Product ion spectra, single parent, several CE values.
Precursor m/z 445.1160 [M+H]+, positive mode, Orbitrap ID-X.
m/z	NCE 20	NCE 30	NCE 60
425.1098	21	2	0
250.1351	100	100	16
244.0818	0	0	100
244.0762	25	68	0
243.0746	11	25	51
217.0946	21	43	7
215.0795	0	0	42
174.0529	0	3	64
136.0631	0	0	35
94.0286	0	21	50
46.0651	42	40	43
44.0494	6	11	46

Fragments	425.1098 C18H19F2N4O4S+, 243.0746 C11H10F3N2O+, 217.0946 C10H12F3N2+, 215.0795 C10H10F3N2+, 174.0529 C8H7F3N+, 136.0631 C7H8N2O+, 94.0286 C5H4NO+, 46.0651 C2H8N+
Formula	C18H19F3N4O4S
Smiles	CN(C)S(=O)(=O)c1c[nH]c(C(=O)N2CCNC(=O)C2c2ccc(C(F)(F)F)cc2)c1
